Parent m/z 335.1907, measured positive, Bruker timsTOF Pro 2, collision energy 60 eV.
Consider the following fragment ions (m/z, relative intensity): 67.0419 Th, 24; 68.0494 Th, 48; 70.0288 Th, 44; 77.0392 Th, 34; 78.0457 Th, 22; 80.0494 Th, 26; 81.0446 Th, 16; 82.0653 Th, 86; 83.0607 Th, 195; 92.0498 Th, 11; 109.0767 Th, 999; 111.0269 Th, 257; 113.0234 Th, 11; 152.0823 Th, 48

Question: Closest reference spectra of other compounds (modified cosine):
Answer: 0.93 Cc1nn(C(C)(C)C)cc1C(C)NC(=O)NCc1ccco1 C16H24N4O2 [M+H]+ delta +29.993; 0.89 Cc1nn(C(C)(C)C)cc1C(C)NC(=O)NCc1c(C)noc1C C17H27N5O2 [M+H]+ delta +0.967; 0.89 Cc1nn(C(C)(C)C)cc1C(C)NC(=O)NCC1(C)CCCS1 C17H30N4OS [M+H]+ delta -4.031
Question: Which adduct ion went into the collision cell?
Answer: [M+H]+
Question: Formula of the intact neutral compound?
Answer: C17H26N4OS
Question: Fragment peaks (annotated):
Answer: 152.0823 C7H10N3O+; 111.0269 C6H7S+; 109.0767 C6H9N2+; 83.0607 C4H7N2+; 70.0288 C3H4NO+
Question: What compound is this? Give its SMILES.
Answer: Cc1ccc(CNC(=O)NC(C)c2cn(C(C)(C)C)nc2C)s1
